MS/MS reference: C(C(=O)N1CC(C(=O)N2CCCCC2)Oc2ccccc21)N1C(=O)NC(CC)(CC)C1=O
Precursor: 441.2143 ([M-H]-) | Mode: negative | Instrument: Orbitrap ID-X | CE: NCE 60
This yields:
41.998  1000 "CNO-", 116.050  288, 126.092  808 "C7H12NO-"
